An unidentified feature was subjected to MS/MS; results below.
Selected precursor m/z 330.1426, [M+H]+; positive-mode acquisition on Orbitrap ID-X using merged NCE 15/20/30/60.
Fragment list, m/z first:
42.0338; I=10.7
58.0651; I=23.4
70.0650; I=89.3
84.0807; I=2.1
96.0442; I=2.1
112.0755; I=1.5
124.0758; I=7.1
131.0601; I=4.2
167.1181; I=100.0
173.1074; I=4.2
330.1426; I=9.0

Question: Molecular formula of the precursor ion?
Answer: C15H19F3N3O2+
Question: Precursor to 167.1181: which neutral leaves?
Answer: C6H4F3NO
Question: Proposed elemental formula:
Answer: C15H18F3N3O2
Question: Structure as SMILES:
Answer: CN1CC(CN2CC(Oc3ccnc(C(F)(F)F)c3)C2)CC1=O
